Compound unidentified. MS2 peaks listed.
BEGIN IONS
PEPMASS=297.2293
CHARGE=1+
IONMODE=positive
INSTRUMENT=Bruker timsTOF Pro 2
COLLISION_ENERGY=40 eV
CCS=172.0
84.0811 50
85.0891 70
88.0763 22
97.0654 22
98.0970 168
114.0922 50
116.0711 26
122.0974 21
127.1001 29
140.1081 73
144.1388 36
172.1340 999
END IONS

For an [M+H]+ ion, the uncharged species has mass 297.2293 - 1.0073 = 296.2220 Da.
Against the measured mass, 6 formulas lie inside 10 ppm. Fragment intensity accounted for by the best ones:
C8H28N10S +0.4 ppm, 22%
C15H28N4O2 +2.7 ppm, 100%
C8H25FN10O +7.9 ppm, 30%
C10H26F2N8 -9.5 ppm, 22%
Annotation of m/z 172.1340 as C9H18NO2+ requires C15H28N4O2; C8H25FN10O cannot supply it.
Result: C15H28N4O2 explains the most MS/MS signal at +2.7 ppm, RDBE 4.
Proposed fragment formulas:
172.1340 C9H18NO2+, loss of C6H11N3
144.1388 C8H18NO+, loss of C7H11N3O
140.1081 C8H14NO+, loss of C7H15N3O
114.0922 C6H12NO+, loss of C9H17N3O
98.0970 C6H12N+, loss of C9H17N3O2
85.0891 C5H11N+, loss of C10H18N3O2
84.0811 C5H10N+, loss of C10H19N3O2
Here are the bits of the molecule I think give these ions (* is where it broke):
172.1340 *CN1CC(COC)OC(C)(C)C1
144.1388 *CC1CN(C*)CC(C)(C)O1
140.1081 *CC1CN(C*)CC(C)(C)O1
114.0922 *C1CN(*)CC(C)(C)O1
Final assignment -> 6-(methoxymethyl)-2,2-dimethyl-4-{[1-(2-methylpropyl)-1H-1,2,4-triazol-5-yl]methyl}morpholine, C15H28N4O2, COCC1CN(Cc2ncnn2CC(C)C)CC(C)(C)O1
